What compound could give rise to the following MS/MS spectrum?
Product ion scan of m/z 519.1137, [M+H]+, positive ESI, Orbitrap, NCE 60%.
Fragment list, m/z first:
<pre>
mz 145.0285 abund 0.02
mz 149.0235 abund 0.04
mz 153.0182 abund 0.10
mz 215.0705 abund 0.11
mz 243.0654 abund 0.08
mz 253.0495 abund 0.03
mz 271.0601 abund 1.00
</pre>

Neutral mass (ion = [M+H]+): 519.1137 - 1.0073 = 518.1064 Da.
Candidate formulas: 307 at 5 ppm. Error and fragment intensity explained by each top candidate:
C19H19N8O8P +0.1 ppm, 100%
C20H19ClN8O7 -0.2 ppm, 100%
C24H22O13 +0.7 ppm, 100%
Rather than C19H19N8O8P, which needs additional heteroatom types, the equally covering C24H22O13 is selected (+0.7 ppm, RDBE 14).
The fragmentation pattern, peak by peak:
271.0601 C15H11O5+, loss of C9H12O8
253.0495 C15H9O4+, loss of C9H14O9
243.0654 C14H11O4+, loss of C10H12O9
153.0182 C7H5O4+, loss of C17H18O9; flavonoid A-ring RDA ion (1,3A+)
149.0235 C8H5O3+, loss of C16H18O10
Fragment-to-structure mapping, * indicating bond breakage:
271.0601 *Oc1cc(O)c2c(=O)c(-c3ccc(O)cc3)coc2c1
253.0495 *c1cc(O)c2c(=O)c(-c3ccc(O)cc3)coc2c1
Pretty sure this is Malonylgenistin, C24H22O13, SMILES O(c1cc(O)c2c(=O)c(-c3ccc(O)cc3)coc2c1)C1OC(COC(=O)CC(=O)O)C(O)C(O)C1O.
Exact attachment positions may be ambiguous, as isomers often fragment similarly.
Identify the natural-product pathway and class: Shikimates and Phenylpropanoids / Isoflavonoids
List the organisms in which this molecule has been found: Glycine max, Pueraria montana, among others
